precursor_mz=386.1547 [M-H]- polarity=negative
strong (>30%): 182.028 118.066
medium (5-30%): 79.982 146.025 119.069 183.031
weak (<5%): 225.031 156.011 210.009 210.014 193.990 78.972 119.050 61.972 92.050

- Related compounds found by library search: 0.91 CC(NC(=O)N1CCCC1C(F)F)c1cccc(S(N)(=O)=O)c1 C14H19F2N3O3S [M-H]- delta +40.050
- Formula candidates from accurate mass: C20H25N3O3S (+0.8 ppm), C23H21F4N (+2.5 ppm), C11H26ClN7O6 (-3.4 ppm), C15H25F4N3O2S (+4.2 ppm), C20H28ClF2NS (+5.4 ppm); 95 CHNOPSFCl formulas within 10 ppm
- Formula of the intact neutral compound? C20H25N3O3S
- What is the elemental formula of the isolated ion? C20H24N3O3S-
- Which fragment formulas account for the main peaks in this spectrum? 182.028 C8H8NO2S-; 118.066 C8H8N-; 79.982 H2NO2S-
- Proposed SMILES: CC(NC(=O)N1CCC(c2ccccc2)CC1)c1cccc(S(N)(=O)=O)c1
- MS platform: Bruker timsTOF Pro 2
- Energy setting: 60 eV
- CCS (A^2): 193.0
